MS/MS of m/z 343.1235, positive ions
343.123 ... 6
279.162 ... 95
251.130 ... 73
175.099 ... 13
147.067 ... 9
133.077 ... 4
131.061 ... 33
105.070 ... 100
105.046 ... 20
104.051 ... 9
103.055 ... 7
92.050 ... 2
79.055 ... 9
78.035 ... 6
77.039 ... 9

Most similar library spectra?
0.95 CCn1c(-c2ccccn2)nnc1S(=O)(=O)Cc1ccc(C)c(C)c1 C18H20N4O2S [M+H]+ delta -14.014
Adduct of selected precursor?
[M+H]+
What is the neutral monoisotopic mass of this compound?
342.1150
Formulas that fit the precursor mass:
C15H23N2O3PS (-1.4 ppm), C17H18N4O2S (+3.4 ppm), C14H14N8O3 (-7.8 ppm), C11H23FN4O3S2 (-9.8 ppm); 78 CHNOPSFCl formulas within 10 ppm
Formula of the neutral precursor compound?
C17H18N4O2S
Major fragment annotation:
175.099 C9H11N4+, 105.070 C8H9+, 77.039 C6H5+
Telltale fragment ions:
77.039 = phenyl
Top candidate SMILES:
C(c1ccc(C)cc1)S(=O)(=O)c1nnc(-c2ccccn2)n1CC
Which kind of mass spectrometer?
Bruker timsTOF Pro 2
Which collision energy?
stepped 20/40/60 eV
